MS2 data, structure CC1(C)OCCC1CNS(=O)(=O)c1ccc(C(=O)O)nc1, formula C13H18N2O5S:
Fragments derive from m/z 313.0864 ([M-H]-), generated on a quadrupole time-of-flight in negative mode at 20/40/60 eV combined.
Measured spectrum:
mz 78.035 intensity 6 = C5H4N-,
mz 93.046 intensity 3,
mz 141.997 intensity 13 = C5H4NO2S-,
mz 157.008 intensity 7 = C5H5N2O2S-,
mz 192.070 intensity 2 = C7H14NO3S-,
mz 269.097 intensity 100 = C12H17N2O3S-,
mz 313.088 intensity 13 = C13H17N2O5S-
CCS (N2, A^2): 171.4
